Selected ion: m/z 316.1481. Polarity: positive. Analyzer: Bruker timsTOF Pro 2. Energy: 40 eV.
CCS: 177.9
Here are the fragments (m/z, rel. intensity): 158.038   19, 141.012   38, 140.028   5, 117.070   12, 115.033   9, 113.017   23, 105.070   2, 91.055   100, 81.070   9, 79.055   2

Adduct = [M+H]+
Formula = C17H21N3OS
Smiles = c1ccccc1C1(CNC(=O)Cc2nnc(C)s2)CCCC1
